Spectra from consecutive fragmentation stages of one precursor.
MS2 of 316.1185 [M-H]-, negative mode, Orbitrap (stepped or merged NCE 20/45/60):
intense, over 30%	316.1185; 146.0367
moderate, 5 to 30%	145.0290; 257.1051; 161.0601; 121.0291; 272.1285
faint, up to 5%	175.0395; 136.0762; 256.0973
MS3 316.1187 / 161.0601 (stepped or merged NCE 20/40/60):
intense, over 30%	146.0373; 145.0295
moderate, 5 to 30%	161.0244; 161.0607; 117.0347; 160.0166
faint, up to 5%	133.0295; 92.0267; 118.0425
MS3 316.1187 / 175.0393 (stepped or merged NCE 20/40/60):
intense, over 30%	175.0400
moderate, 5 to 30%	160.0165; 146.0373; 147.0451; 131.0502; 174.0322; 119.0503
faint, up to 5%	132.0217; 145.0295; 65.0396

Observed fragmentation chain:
C17H18NO5-, minus C7H9NO3 gives C10H9O2-
C17H18NO5-, minus C7H11NO2 gives C10H7O3-
{"formula": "C17H19NO5", "smiles": "COc1ccc2c(c1)C=C(C(=O)N1CCC(C(=O)O)CC1)CO2"}
